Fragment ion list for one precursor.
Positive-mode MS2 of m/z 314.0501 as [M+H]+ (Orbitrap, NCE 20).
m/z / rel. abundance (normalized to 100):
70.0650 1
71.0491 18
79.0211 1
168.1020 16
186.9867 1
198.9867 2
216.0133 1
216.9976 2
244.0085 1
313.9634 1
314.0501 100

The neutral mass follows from [M+H]+ as 314.0501 - 1.0073 = 313.0428 Da.
The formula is C12H16BrN3O2 (+0.7 ppm, RDBE 6).
The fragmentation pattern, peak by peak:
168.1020 C9H14NO2+, loss of C3H3BrN2
71.0491 C4H7O+, loss of C8H10BrN3O
Rough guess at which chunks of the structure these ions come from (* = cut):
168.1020 *CC1CN(C(=O)C2CCCO2)C1
71.0491 *C1CCCO1
The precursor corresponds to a C12H16BrN3O2 species with structure O=C(C1CCCO1)N1CC(Cn2cc(Br)cn2)C1.
